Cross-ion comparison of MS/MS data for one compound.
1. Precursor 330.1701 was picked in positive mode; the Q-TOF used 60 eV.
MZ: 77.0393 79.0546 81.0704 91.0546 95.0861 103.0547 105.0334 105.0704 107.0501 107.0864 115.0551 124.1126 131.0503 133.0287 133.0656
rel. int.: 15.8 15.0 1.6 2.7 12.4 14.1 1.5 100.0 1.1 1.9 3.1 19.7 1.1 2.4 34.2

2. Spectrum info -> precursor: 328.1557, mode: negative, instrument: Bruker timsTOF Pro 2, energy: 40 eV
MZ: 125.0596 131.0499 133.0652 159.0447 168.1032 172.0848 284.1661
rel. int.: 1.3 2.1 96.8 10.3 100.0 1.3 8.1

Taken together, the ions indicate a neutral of 329.1628 from 330.1701 as [M+H]+, 329.1630 from 328.1557 as [M-H]-.
{"formula": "C19H23NO4", "fragments": "from the [M-H]- precursor, 284.1661 C18H22NO2-; 168.1032 C9H14NO2-; 159.0447 C10H7O2-; 133.0652 C9H9O-", "smiles": "OC(=O)C12CCCCC1CN(C(=O)C1CCOc3ccccc31)C2"}
